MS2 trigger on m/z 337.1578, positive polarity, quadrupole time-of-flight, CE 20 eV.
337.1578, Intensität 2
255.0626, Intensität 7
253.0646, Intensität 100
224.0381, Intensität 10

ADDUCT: [M+H]+
FORMULA: C17H24N2O3S
SMILES: CCS(=O)(=O)c1ccc2oc(CN3CC(C)(C)C3(C)C)nc2c1
NAME: 5-(ethanesulfonyl)-2-[(2,2,3,3-tetramethylazetidin-1-yl)methyl]-1,3-benzoxazole
